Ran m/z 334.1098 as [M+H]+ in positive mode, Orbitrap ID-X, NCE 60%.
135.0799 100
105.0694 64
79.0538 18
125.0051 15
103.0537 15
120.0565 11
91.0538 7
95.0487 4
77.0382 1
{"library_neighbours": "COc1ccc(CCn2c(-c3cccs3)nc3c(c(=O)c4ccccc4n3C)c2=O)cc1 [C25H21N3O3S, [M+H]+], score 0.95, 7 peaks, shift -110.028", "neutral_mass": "333.1035", "formula": "C17H19NO4S", "smiles": "COc1ccc(C(C)NC(=O)COC(=O)c2sccc2C)cc1"}
